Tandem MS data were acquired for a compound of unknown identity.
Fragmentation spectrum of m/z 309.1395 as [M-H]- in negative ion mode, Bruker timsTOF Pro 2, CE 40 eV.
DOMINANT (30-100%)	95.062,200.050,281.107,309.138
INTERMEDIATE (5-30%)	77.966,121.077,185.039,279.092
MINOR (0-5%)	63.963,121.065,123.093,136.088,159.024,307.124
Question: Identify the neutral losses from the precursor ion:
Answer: C2H4 (ethylene) to 281.107
Question: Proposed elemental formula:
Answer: C14H22N4O2S
Question: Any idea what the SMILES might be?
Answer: Cn1nc(C2CC2)cc1S(=O)(=O)NC1CCNC12CCC2
Question: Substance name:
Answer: N-{5-azaspiro[3.4]octan-8-yl}-3-cyclopropyl-1-methyl-1H-pyrazole-5-sulfonamide
